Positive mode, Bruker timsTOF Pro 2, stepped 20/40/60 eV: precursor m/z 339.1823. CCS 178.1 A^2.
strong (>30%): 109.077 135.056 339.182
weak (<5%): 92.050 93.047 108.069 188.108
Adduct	[M+H]+
Candidate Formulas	C14H25F3N4S (-0.5 ppm), C11H24ClFN8O (+1.4 ppm), C19H22N4O2 (+2.2 ppm), C16H26ClF3N2 (+4.0 ppm), C14H20F2N8 (-8.5 ppm); 38 CHNOPSFCl formulas within 10 ppm
Formula	C19H22N4O2
Fragments	135.056 C7H7N2O+; 109.077 C6H9N2+; 92.050 C6H6N+
Smiles	c1cc(NC(=O)NCc2ccc(CN3CCCC3=O)cc2)cc(C)n1
